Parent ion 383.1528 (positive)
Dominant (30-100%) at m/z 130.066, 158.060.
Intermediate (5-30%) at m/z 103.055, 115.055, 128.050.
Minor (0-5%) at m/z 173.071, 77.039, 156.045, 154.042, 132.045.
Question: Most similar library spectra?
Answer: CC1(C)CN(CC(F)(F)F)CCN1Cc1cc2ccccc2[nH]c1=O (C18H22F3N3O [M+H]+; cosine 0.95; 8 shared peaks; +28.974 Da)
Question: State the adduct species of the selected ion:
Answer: [M+H]+
Question: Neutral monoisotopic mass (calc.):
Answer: 382.1448
Question: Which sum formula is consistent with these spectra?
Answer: C22H23ClN2O2
Question: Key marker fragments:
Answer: 77.039 = phenyl
Question: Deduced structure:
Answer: CC1(C)COC(c2ccccc2Cl)CN1Cc1cc2ccccc2[nH]c1=O
Question: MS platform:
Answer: Bruker timsTOF Pro 2
Question: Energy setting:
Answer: 60 eV
Question: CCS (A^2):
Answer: 188.5
